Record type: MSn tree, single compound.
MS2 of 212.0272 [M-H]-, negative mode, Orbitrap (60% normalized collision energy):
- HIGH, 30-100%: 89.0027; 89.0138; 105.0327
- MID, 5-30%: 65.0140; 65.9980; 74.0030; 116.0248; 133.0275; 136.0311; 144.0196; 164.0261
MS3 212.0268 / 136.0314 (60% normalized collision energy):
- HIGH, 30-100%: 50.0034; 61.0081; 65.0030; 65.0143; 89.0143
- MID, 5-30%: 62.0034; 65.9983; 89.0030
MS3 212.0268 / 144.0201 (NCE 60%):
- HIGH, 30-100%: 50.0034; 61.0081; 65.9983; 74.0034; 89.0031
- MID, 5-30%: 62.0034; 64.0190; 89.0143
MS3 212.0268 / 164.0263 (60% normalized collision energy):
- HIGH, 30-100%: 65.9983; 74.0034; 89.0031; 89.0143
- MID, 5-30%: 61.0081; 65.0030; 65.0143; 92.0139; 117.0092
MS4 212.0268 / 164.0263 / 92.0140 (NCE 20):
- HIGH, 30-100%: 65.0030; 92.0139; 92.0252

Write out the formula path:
C8H4F2N3O2-, minus CH2F2O gives C7H2N3O-
C8H4F2N3O2-, minus CHFO gives C7H3FN3O-
1. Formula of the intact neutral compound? C8H5F2N3O2
2. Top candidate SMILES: O=C(O)c1cnc2ccnn2c1C(F)F
